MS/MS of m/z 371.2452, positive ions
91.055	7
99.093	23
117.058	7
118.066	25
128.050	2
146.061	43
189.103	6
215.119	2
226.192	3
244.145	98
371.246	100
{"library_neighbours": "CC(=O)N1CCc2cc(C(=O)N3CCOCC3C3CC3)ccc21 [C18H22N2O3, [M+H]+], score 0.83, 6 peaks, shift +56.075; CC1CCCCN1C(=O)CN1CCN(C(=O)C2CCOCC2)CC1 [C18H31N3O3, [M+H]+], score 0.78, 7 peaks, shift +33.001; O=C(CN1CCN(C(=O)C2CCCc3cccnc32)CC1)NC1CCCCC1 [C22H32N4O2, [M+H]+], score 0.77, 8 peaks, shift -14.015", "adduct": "[M+H]+", "formula": "C21H30N4O2", "smiles": "CC1CCCCN1C(=O)CN1CCN(C(=O)C2CC2c2cccnc2)CC1", "instrument": "Bruker timsTOF Pro 2", "collision_energy": "20/40/60 eV combined", "ccs": "203.0"}
